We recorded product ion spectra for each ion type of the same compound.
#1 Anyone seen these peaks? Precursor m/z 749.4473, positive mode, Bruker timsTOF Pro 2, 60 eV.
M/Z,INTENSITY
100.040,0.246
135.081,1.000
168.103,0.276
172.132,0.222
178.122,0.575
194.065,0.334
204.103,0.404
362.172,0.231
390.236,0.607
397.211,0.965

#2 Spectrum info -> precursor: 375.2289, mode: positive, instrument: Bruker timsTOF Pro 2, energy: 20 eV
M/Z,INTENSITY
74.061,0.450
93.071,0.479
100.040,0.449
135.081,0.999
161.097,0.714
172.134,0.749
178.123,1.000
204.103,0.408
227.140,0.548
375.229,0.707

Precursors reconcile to 374.2200 from 749.4473 as [2M+H]+, 374.2216 from 375.2289 as [M+H]+.
Q: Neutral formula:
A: C21H30N2O4
Q: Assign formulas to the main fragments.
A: from the [2M+H]+ precursor, 204.103 C12H14NO2+, 168.103 C9H14NO2+, 135.081 C9H11O+, 100.040 C4H6NO2+
Q: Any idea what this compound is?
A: N-[(1R,2S)-2-(4-ethoxyphenyl)cyclopropyl]-3,7-dioxa-10-azaspiro[5.6]dodecane-10-carboxamide
Q: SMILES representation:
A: CCOc1ccc(C2CC2NC(=O)N2CCOC3(CCOCC3)CC2)cc1
